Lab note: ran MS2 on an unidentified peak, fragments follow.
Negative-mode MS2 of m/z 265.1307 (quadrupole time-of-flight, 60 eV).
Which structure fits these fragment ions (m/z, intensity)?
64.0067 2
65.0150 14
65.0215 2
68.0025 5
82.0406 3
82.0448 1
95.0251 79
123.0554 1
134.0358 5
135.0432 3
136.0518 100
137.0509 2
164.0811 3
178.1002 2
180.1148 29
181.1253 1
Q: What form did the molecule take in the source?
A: [M-H]-
Q: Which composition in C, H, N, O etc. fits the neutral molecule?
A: C12H18N4O3
Q: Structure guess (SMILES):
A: C(C)C1C(C(=O)Nc2cc(C(=O)O)[nH]n2)CCN1C
